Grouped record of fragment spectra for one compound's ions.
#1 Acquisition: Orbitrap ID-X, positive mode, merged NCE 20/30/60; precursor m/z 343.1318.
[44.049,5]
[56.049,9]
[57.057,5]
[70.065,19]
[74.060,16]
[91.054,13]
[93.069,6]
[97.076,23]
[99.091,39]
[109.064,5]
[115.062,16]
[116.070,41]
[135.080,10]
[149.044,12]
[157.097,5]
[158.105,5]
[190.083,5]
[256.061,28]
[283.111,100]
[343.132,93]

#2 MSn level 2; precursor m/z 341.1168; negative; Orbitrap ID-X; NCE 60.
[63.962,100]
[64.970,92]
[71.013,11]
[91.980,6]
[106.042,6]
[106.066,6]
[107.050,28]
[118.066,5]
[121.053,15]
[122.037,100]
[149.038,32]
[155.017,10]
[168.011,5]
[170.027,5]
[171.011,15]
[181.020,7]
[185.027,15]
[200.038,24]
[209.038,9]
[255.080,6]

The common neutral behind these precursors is 342.1245 from 343.1318 as [M+H]+, 342.1241 from 341.1168 as [M-H]-.
FORMULA	C15H22N2O5S
FRAGMENTS	from the [M+H]+ precursor, 283.111 C13H19N2O3S+, 116.070 C5H10NO2+, 99.091 C5H11N2+, 97.076 C5H9N2+, 70.065 C4H8N+
SMILES	COc1ccc(C)cc1S(=O)(=O)N1CCN(CCC(=O)O)CC1
NAME	3-[4-(2-methoxy-5-methylphenyl)sulfonylpiperazin-1-yl]propanoic acid
